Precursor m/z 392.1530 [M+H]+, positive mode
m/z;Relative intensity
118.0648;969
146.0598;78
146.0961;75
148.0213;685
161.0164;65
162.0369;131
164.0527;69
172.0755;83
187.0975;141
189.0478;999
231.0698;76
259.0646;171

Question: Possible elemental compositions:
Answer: C15H23ClF5N3O (+1.9 ppm), C17H26FNO6S (-2.0 ppm), C21H21N5OS (-2.4 ppm); 54 CHNOPSFCl formulas within 5 ppm
Question: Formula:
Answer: C21H21N5OS
Question: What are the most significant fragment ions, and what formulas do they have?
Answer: 259.0646 C12H11N4OS+; 187.0975 C10H11N4+; 162.0369 C9H8NS+; 148.0213 C8H6NS+; 118.0648 C8H8N+
Question: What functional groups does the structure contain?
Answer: amide; aniline nitrogen; thioether; benzene ring
Question: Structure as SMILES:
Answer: c12nnc(SCC(=O)N3CCCc4ccccc43)n1CCN2c1ccccc1
Question: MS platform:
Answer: Orbitrap ID-X
Question: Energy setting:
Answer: 60% (normalized)
